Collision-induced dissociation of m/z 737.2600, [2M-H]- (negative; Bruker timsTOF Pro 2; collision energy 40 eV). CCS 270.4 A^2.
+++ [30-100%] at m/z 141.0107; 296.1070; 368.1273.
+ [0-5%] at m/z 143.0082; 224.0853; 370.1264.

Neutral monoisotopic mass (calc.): 369.1343. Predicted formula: C18H24ClNO5. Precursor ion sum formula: C36H47Cl2N2O10-. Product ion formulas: 368.1273 C18H23ClNO5-; 296.1070 C15H19ClNO3-; 141.0107 C7H6ClO-. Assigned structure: C1(N(CCC(=O)O)C(=O)C(C)Oc2ccc(Cl)cc2C)CCOCC1.
